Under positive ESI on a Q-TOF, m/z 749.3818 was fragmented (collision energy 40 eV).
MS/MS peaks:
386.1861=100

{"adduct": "[2M+Na]+", "formula": "C19H26FN3O3"}
